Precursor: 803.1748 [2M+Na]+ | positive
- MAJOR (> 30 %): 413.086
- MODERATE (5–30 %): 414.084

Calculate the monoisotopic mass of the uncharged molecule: 390.0940
Which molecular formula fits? C18H13F3N4O3
Instrument: Bruker timsTOF Pro 2
Which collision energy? 20 eV
CCS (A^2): 259.9
